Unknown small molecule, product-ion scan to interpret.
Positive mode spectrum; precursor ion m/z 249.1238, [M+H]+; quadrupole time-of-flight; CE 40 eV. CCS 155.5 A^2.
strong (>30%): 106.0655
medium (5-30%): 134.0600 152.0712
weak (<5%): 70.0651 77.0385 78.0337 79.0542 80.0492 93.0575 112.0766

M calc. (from [M+H]+): 249.1238 - 1.0073 = 248.1165 Da
Within 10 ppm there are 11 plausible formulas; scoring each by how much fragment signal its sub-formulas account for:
C13H16N2O3 +1.7 ppm, 100%
C7H17N6O2P +5.9 ppm, 100%
C11H13FN6 -8.3 ppm, 92%
Parsimony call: C13H16N2O3 (+1.7 ppm, RDBE 7) beats C7H17N6O2P, which covers the fragments equally but needs more heteroatom kinds.
So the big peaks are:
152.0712 C8H10NO2+, loss of C5H7NO
134.0600 C8H8NO+, loss of C5H9NO2
112.0766 C6H10NO+, loss of C7H7NO2
106.0655 C7H8N+, loss of C6H9NO3
93.0575 C6H7N+, loss of C7H10NO3
70.0651 C4H8N+, loss of C9H9NO3; pyrrolinium (proline/pyrrolidine immonium)
Explained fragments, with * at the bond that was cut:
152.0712 *CCC(=O)N1CCCC1C(*)=O
134.0600 *C(=O)CCc1ccncc1
112.0766 *CC(=O)N1CCCC1*
106.0655 *CCc1ccncc1
Formula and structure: C13H16N2O3; O=C(O)C1CCCN1C(=O)CCc1ccncc1
